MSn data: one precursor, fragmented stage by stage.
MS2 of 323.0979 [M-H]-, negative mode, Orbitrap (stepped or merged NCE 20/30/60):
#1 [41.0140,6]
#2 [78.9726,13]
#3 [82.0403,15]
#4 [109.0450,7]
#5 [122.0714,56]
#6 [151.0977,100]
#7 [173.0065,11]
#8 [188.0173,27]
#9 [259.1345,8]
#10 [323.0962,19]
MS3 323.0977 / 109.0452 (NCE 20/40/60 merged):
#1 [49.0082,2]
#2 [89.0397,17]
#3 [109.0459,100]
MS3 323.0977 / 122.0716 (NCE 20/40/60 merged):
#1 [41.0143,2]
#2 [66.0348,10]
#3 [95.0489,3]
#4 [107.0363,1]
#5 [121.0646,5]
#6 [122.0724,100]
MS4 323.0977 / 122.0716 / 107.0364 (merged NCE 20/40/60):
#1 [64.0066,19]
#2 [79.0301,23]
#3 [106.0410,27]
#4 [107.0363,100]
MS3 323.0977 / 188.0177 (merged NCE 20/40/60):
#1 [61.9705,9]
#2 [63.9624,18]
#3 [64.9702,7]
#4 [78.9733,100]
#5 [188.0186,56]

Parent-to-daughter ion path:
C14H16FN4O2S-, minus C7H10N4O2S gives C7H6F-
C14H16FN4O2S-, minus C8H8FNO2S gives C6H8N3-
Which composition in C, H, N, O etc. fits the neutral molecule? C14H17FN4O2S
Record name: 3-{1-[(3-FLUOROPHENYL)METHANESULFONYL]PYRROLIDIN-2-YL}-5-METHYL-4H-1,2,4-TRIAZOLE
Which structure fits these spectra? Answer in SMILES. Cc1nc(C2CCCN2S(=O)(=O)Cc2cccc(F)c2)n[nH]1
